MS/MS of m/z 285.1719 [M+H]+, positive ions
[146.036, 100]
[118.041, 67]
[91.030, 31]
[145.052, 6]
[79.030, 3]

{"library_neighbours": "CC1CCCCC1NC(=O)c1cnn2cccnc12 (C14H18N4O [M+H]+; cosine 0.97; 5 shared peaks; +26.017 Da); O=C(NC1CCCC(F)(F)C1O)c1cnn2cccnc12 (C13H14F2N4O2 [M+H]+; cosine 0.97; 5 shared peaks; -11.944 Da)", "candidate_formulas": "C16H20N4O (+3.2 ppm), C15H25ClN2O (-3.2 ppm), C12H26ClFN2O2 (-7.3 ppm), C15H24O5 (+7.9 ppm), C13H24N4OS (-8.7 ppm); 16 CHNOPSFCl formulas within 10 ppm", "formula": "C16H20N4O", "fragments": "146.036 C7H4N3O+; 145.052 C7H5N4+; 118.041 C6H4N3+", "smiles": "n1c(C(=O)N(C2CCCCC2)C2CC2)cn2cccnc12", "instrument": "Bruker timsTOF Pro 2", "collision_energy": "60 eV"}
